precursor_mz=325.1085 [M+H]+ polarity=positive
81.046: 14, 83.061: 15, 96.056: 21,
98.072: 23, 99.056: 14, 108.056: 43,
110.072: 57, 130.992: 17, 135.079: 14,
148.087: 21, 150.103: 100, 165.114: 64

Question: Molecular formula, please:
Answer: C12H16N6O3S
Question: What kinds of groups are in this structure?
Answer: lactam; sulfonamide; imidazole; pyrazole
Question: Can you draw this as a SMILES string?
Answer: Cn1nccc1N1CCCC(NS(=O)(=O)c2c[nH]cn2)C1=O
Question: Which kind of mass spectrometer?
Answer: Bruker timsTOF Pro 2
Question: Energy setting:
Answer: 60 eV
Question: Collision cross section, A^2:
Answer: 174.1
